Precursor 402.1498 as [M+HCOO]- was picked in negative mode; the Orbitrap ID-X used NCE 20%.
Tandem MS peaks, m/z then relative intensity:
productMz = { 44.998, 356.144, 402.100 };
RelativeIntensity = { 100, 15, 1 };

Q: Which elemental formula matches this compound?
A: C19H23N3O2S
Q: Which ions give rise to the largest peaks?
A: 356.144 C19H22N3O2S-
Q: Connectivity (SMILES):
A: Cc1noc(C)c1CC(=O)NCC(c1csc2ccccc12)N(C)C
